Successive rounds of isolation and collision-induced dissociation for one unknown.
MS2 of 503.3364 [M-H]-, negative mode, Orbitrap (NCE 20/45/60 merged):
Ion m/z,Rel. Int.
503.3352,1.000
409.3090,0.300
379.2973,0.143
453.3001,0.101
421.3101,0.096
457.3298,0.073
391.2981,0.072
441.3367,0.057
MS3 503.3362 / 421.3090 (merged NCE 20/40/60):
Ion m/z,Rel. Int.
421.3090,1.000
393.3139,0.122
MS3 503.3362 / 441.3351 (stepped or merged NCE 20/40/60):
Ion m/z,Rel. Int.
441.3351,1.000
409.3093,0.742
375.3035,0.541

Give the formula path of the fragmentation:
C30H47O6-, minus CH6O4 gives C29H41O2-
C30H47O6-, minus CH2O3 gives C29H45O3-
{"formula": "C30H48O6", "np_class": "Terpenoids; Triterpenoids", "smiles": "CC1(C)CCC2(C(=O)O)CCC3(C)C(=CCC4C5(C)CC(O)C(O)C(C)(CO)C5CCC43C)C2C1O", "name": "arjungenin"}
